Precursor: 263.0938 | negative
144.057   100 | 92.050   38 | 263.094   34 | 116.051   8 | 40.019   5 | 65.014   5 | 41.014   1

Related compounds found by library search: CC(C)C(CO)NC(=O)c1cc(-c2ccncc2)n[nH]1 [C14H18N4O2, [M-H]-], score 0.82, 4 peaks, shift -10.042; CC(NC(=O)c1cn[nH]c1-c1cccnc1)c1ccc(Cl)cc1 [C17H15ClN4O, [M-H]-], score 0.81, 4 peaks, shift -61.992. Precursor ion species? [M-H]-. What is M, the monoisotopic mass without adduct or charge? 264.1011. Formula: C15H12N4O. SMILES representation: O=C(Nc1ccccc1)c1cn[nH]c1-c1ccccn1. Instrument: Orbitrap ID-X, MSn scans merged into one pseudo-MS2. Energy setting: stepped or merged NCE 20/40/45/60.
